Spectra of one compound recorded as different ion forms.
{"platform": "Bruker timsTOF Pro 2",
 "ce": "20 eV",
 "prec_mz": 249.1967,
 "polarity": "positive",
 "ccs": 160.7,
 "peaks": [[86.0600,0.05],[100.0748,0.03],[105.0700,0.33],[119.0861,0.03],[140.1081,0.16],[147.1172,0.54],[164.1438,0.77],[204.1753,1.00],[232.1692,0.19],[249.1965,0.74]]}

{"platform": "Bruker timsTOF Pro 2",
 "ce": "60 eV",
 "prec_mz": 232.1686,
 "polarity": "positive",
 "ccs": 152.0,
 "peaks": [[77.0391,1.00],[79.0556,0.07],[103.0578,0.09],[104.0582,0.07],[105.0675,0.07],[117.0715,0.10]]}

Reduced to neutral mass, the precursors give 248.1894 from 249.1967 as [M+H]+, 248.1879 from 232.1686 as [M+H-NH3]+.
{"formula": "C15H24N2O", "fragments": "from the [M+H]+ precursor, 232.1692 C15H22NO+, 204.1753 C14H22N+, 164.1438 C11H18N+, 147.1172 C11H15+, 140.1081 C8H14NO+", "smiles": "Cc1ccccc1C(C)(C)CNC(=O)C(C)(C)N"}
